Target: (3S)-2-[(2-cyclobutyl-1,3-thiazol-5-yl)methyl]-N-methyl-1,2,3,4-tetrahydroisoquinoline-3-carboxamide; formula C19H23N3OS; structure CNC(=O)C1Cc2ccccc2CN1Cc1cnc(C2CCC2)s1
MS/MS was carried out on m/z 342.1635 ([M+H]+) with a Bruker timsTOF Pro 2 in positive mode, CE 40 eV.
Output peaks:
70.996 33
79.055 23
91.055 163
97.011 166
98.008 60
108.081 22
118.066 290
119.074 348
124.022 999
125.043 155
130.066 95
132.082 222
134.019 22
135.027 471
137.030 30
152.054 610
Collision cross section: 184.3
